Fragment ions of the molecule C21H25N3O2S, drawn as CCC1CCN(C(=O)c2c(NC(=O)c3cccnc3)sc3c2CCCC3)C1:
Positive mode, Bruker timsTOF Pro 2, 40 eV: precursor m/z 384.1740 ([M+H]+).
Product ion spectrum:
Peak m/z,abundance
285.070,1.00
100.112,0.73
106.029,0.67
78.034,0.09
287.068,0.08
Ion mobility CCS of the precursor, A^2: 196.7
